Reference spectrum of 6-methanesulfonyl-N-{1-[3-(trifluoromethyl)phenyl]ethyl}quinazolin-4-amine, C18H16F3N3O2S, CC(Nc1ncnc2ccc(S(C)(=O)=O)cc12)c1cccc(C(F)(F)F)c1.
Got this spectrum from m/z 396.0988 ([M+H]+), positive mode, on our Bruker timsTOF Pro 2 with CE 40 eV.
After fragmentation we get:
224.049: 100% / 145.064: 39% / 173.058: 20% / 153.051: 12% / 133.045: 6% / 226.047: 6%
Ion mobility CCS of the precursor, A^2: 194.7
